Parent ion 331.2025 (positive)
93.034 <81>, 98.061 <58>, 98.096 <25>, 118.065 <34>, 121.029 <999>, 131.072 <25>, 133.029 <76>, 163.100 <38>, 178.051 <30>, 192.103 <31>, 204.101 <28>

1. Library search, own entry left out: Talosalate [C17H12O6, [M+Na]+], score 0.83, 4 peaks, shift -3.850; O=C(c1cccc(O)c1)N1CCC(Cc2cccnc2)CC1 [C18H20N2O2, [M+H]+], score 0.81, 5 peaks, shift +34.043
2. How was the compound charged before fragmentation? [M+H]+
3. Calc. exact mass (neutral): 330.1943
4. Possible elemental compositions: C12H26N8OS (+0.6 ppm), C19H26N2O3 (+2.7 ppm), C19H29ClF2 (+8.0 ppm); 25 CHNOPSFCl formulas within 10 ppm
5. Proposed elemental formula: C19H26N2O3
6. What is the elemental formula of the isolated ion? C19H27N2O3+
7. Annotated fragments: 192.103 C11H14NO2+, 178.051 C9H8NO3+, 163.100 C10H13NO+, 133.029 C8H5O2+, 121.029 C7H5O2+, 118.065 C8H8N+, 98.061 C5H8NO+, 93.034 C6H5O+
8. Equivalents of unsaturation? 8
9. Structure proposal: O=C(COc1ccc(C(=O)N2CCCC2)cc1)NC1CCCCC1
10. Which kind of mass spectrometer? Bruker timsTOF Pro 2
11. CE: 60 eV
12. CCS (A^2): 193.3
